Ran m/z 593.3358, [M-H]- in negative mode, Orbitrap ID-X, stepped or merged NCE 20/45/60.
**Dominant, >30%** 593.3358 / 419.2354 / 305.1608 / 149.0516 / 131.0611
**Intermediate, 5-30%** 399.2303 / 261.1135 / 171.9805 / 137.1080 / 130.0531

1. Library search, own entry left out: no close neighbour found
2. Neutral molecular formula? C31H43FN8O3
3. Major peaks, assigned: 419.2354 C24H28FN6-; 137.1080 C8H13N2-; 131.0611 C8H7N2-
4. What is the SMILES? NCCOCCOCCNC(=O)Cc1ccc(Nc2nc(NCc3ccc(F)cc3)nc(NCC3CCCCC3)n2)cc1
5. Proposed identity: AP-III-a4
